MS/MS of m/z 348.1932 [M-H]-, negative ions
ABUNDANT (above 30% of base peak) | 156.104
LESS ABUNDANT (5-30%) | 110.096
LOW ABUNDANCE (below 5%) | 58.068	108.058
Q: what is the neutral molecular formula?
C18H27N3O4
Determine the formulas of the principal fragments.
156.104 C8H14NO2-; 110.096 C7H12N-
What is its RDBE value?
7
Elucidated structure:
C1CCC(CCC(=O)O)N(C(=O)CCc2nc(C3CCCC3)no2)C1
Which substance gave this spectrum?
3-{1-[3-(3-cyclopentyl-1,2,4-oxadiazol-5-yl)propanoyl]piperidin-2-yl}propanoic acid
MS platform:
Bruker timsTOF Pro 2
Energy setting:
40 eV
CCS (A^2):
200.4
